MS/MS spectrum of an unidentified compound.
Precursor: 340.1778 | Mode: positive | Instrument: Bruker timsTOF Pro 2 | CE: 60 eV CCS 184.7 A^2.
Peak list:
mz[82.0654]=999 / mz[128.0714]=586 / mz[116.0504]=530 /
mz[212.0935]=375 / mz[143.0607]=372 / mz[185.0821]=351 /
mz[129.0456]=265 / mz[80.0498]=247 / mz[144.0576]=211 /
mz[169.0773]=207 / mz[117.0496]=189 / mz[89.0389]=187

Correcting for [M+H]+, the parent compound comes out at 340.1778 - 1.0073 = 339.1705 Da.
Mass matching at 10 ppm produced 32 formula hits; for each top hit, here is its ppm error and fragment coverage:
C16H26N3O3P -1.9 ppm, 91%
C18H21N5O2 +2.9 ppm, 96%
C17H25NO6 +6.9 ppm, 77%
C15H25N5O2S -7.0 ppm, 79%
C13H19F2N9 -7.7 ppm, 75%
Fragment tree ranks C18H21N5O2 first (+2.9 ppm, RDBE 11).
Observed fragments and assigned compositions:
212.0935 C11H10N5+, loss of C7H12O2
185.0821 C10H9N4+, loss of C8H13NO2
128.0714 C6H10NO2+, loss of C12H12N4
82.0654 C5H8N+, loss of C13H14N4O2
80.0498 C5H6N+, loss of C13H16N4O2
So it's c1cccc2c1c(N1CCC(C(=O)OCC)CC1)nn1c(C)nnc21, which fits C18H21N5O2.
